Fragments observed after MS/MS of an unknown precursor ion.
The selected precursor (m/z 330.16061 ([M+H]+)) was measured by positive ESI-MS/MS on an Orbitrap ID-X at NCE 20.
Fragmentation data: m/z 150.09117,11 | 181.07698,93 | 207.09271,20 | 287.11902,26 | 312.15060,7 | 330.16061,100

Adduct [M+H]+ -> M = 330.16061 - 1.0073 = 329.1533 Da
Within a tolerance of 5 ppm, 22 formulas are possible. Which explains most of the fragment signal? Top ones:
C8H18F3N9O2 -0.7 ppm, 100%
C13H21ClFN7 +0.7 ppm, 95%
C18H20FN3O2 -1.9 ppm, 100%
C19H24NO2P -3.4 ppm, 100%
C20H24ClNO -4.0 ppm, 100%
Equal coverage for C18H20FN3O2 and C8H18F3N9O2 in the MS/MS; the formula we report is C18H20FN3O2 (-1.9 ppm, RDBE 10).
Working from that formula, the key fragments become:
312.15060 C18H19FN3O+, loss of water (H2O)
287.11902 C16H16FN2O2+, loss of C2H5N
207.09271 C11H12FN2O+, loss of C7H9NO
181.07698 C9H10FN2O+, loss of C9H11NO
150.09117 C9H12NO+, loss of C9H9FN2O
Rough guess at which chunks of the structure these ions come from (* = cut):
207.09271 *CCN(CC*)C(=O)c1ccc(F)c(C)n1
We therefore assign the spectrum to COc1ccccc1N1CCN(C(=O)c2ccc(F)c(C)n2)CC1, a compound of formula C18H20FN3O2.
